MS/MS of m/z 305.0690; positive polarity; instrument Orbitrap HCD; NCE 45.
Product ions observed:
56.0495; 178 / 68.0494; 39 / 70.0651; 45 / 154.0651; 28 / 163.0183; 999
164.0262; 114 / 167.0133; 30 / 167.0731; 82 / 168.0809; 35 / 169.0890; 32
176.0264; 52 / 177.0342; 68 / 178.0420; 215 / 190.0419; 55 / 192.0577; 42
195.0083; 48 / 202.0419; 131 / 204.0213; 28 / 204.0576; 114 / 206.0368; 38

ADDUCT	[M+H]+
FRAGMENTS	164.0262 C9H7ClN+; 70.0651 C4H8N+; 68.0494 C4H6N+; 56.0495 C3H6N+
FORMULA	C15H13ClN2O3
RDBE	10
SMILES	O=C(O)CN(C(=O)c1ccnc2cc(Cl)ccc12)C1CC1
